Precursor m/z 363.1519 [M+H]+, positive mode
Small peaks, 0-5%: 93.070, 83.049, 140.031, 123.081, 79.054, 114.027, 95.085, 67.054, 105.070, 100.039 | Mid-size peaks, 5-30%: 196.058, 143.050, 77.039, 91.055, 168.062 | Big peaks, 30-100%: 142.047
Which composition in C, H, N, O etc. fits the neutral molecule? C19H20F2N2O3
Best-matching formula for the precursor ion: C19H21F2N2O3+
Which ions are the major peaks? 196.058 C10H8F2NO+; 168.062 C9H8F2N+; 142.047 C7H6F2N+; 91.055 C7H7+; 77.039 C6H5+
Substructures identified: amide; lactam; benzene ring; aryl fluoride; alkyne
What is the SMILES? C#CC(NC(=O)C1CC(=O)N(c2ccc(F)c(F)c2)C1)C1CCOCC1
Instrument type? Bruker timsTOF Pro 2
CE: 40 eV
CCS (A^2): 190.5
